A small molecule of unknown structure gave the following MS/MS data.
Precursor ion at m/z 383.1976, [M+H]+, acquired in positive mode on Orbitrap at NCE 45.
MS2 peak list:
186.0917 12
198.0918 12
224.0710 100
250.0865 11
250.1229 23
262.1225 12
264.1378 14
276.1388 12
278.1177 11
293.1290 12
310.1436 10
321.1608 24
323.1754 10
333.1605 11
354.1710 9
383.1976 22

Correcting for [M+H]+, the parent compound comes out at 383.1976 - 1.0073 = 382.1903 Da.
Formula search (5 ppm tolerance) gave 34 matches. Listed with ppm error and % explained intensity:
C13H28FN6O4P +2.5 ppm, 83%
C22H26N2O4 +2.8 ppm, 96%
C12H24F2N8O4 +3.8 ppm, 87%
Preferred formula C22H26N2O4 -- +2.8 ppm, RDBE 11, strongest fragment support.
Can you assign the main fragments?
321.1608 C20H21N2O2+, loss of C2H6O2
293.1290 C18H17N2O2+, loss of C4H10O2
278.1177 C18H16NO2+, loss of C4H11NO2
276.1388 C19H18NO+, loss of C3H9NO3
264.1378 C18H18NO+, loss of C4H9NO3
262.1225 C18H16NO+, loss of C4H11NO3
250.1229 C17H16NO+, loss of C5H11NO3
250.0865 C16H12NO2+, loss of C6H15NO2
198.0918 C13H12NO+, loss of C9H15NO3
Confirmed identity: Nerbobscurine, C22H26N2O4, CC=C1CN2CCC34C(=Nc5ccc(OC)cc53)C2CC1C4(CO)C(=O)OC
